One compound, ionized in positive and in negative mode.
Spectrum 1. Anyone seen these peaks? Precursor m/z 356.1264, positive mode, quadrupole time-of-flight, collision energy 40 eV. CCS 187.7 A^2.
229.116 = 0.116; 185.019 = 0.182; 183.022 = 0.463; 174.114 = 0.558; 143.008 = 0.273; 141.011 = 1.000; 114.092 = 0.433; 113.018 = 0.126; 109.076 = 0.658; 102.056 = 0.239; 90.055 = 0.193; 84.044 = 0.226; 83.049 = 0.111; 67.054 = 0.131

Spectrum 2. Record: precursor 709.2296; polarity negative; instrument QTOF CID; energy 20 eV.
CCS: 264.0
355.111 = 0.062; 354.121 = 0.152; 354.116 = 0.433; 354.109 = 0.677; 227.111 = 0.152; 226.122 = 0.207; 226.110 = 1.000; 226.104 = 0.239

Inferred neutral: 355.1191 from 356.1264 as [M+H]+; 355.1184 from 709.2296 as [2M-H]-
Formula: C17H22ClNO5
Fragments: from the [2M-H]- precursor, 354.109 C17H21ClNO5-; 226.110 C11H16NO4-
Smiles: O=C(O)CCN(C(=O)CCOc1ccc(Cl)cc1)C1CCOCC1
Name: 3-[3-(4-chlorophenoxy)-N-(oxan-4-yl)propanamido]propanoic acid
